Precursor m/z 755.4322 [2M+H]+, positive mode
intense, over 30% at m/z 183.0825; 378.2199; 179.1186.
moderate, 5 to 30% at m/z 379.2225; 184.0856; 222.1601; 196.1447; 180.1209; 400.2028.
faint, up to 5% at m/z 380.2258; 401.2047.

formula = C20H28FN3O3
fragments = 222.1601 C12H20N3O+, 196.1447 C10H18N3O+
smiles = CCc1c(C(=O)NC(C)c2cc(OC)c(OC)cc2F)cnn1CC(C)C
instrument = Bruker timsTOF Pro 2
collision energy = 40 eV
ccs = 278.3
